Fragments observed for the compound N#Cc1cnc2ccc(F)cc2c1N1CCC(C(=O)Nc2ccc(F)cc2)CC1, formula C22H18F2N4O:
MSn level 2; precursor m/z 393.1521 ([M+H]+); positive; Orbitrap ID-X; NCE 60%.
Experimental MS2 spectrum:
# ++ (5-30%)
67.0542 [C5H7+], 254.1092 [C15H13FN3+]
# +++ (above 30% of base peak)
69.0698 [C5H9+], 110.0401 [C6H5FN+], 138.0350 [C7H5FNO+], 188.0621 [C10H7FN3+], 200.0620 [C11H7FN3+], 206.0980 [C12H13FNO+]
